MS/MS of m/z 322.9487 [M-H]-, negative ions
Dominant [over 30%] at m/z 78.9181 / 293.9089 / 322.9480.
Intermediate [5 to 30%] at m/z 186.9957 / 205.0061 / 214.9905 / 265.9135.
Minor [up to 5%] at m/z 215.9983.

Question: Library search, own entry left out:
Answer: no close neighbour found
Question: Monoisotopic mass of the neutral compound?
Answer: 323.9568
Question: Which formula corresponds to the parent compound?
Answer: C12H9BrN2O2S
Question: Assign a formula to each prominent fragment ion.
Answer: 293.9089 C10H3BrN2O2S-; 265.9135 C9H3BrN2OS-; 214.9905 C10H3N2O2S-; 186.9957 C9H3N2OS-; 78.9181 Br-
Question: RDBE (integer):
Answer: 9
Question: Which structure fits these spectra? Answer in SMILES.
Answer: c12sc3nc[nH]c(=O)c3c1ccc(Br)c2OCC
Question: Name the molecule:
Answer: 7-bromo-8-ethoxy[1]benzothieno[2,3-d]pyrimidin-4(3H)-one
Question: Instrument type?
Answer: Orbitrap ID-X
Question: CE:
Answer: merged NCE 20/30/60
